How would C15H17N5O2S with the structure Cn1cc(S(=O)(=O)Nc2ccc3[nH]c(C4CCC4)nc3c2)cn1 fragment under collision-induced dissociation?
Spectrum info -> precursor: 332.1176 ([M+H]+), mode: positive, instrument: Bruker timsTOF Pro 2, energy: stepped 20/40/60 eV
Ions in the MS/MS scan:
+++ (>30%) | 332.118 [C15H18N5O2S+] 159.080
++ (5-30%) | 304.086 [C13H14N5O2S+] 187.111 158.072 [C9H8N3+] 132.069 [C8H8N2+]
+ (<5%) | 79.042
